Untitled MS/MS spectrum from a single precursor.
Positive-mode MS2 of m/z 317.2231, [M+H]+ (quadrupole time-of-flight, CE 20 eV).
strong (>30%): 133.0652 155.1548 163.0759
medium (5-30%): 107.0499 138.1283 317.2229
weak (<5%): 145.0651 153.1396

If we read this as [M+H]+, the neutral should be 317.2231 - 1.0073 = 316.2158 Da.
How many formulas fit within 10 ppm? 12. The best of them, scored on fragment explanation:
C12H28N8S +0.2 ppm, 18%
C19H28N2O2 +2.4 ppm, 96%
C14H29ClN6 +5.1 ppm, 21%
C14H26F2N6 -9.1 ppm, 18%
C19H28N2O2 accounts for the largest share of fragment intensity and is selected (+2.4 ppm, RDBE 7).
Working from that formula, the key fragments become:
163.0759 C10H11O2+, loss of C9H18N2
155.1548 C9H19N2+, loss of C10H10O2
138.1283 C9H16N+, loss of C10H13NO2
133.0652 C9H9O+, loss of C10H20N2O
107.0499 C7H7O+, loss of C12H22N2O
Explained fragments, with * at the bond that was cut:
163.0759 *C1c2ccccc2OCC1CO
155.1548 *NC1CCN(CC2CC2)CC1
138.1283 *C1CCN(CC2CC2)CC1
133.0652 *C1COc2ccccc2C1*
Structure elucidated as OCC1COc2ccccc2C1NC1CCN(CC2CC2)CC1; its formula is C19H28N2O2.
